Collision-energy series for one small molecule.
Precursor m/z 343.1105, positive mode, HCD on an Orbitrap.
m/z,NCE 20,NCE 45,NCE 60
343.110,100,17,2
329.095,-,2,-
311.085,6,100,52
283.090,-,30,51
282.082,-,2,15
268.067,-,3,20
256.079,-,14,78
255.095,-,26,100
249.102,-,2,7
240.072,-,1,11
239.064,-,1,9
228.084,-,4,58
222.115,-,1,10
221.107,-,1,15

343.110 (C18H19N2O3S+) rules the low-energy spectrum, and 255.095 (C15H15N2S+) rules the high-energy one.
Adduct	[M+H]+
Fragments	311.085 C17H15N2O2S+; 283.090 C16H15N2OS+; 282.082 C16H14N2OS+; 268.067 C15H12N2OS+; 256.079 C15H14NOS+; 255.095 C15H15N2S+; 240.072 C14H12N2S+
Formula	C18H18N2O3S
Smiles	c1(C(=O)OC)sc2nc3c(c(-c4ccc(C)o4)c2c1N)CCCC3
